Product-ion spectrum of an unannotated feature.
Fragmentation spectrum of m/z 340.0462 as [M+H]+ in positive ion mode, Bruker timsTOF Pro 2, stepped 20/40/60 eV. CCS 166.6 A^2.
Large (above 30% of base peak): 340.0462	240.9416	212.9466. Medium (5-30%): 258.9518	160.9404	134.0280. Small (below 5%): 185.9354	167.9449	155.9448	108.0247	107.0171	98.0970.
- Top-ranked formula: C14H15BrFN3O
- Please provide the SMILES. CC1(C)CCN(C(=O)c2nc3ccc(Br)cn3c2F)C1
